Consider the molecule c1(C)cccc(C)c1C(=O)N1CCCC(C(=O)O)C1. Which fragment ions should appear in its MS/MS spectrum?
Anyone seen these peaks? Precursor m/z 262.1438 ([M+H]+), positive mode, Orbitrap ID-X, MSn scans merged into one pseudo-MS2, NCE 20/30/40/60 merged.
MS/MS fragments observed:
51.023	36
53.039	8
65.039	4
77.038	32
79.054	44
95.049	55
102.046	2
103.054	76
105.070	100
107.049	2
108.057	2
123.080	17
133.065	94
262.143	9
